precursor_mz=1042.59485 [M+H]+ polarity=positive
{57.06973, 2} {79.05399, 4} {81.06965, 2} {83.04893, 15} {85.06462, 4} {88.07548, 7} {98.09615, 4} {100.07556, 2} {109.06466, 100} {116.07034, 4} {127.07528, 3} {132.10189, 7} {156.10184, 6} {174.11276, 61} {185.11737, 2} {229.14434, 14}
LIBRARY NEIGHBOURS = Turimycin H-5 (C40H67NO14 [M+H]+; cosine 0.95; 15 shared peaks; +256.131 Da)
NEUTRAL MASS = 1041.5872
FORMULA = C53H87NO19
FRAGMENTS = 229.14434 C12H21O4+, 127.07528 C7H11O2+, 109.06466 C7H9O+, 88.07548 C4H10NO+, 85.06462 C5H9O+, 83.04893 C5H7O+, 79.05399 C6H7+
CLASS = Organic oxygen compounds > Organooxygen compounds > Carbohydrates and carbohydrate conjugates
NAME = Tylvalosin
SMILES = CCC1OC(=O)CC(OC(C)=O)C(C)C(OC2OC(C)C(OC3CC(C)(O)C(OC(=O)CC(C)C)C(C)O3)C(N(C)C)C2O)C(CC=O)CC(C)C(=O)C=CC(C)=CC1COC1OC(C)C(O)C(OC)C1OC
REPORTED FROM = Streptomyces thermotolerans
INSTRUMENT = Orbitrap ID-X
COLLISION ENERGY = stepped or merged NCE 20/30/60
